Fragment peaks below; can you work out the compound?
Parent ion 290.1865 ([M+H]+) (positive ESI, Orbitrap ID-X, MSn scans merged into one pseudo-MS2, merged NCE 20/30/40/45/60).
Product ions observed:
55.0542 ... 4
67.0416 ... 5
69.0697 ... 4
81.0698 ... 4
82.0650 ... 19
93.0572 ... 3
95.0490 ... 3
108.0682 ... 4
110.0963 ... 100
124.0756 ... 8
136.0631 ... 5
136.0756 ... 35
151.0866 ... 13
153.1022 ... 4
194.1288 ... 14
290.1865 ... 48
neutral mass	289.1790
precursor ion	C16H24N3O2+
formula	C16H23N3O2
rdbe	7
smiles	COc1cc(CCNC(=O)C23CCCC2NCC3)ccn1
name	rac-(3aR,6aS)-N-[2-(2-methoxypyridin-4-yl)ethyl]-octahydrocyclopenta[b]pyrrole-3a-carboxamide
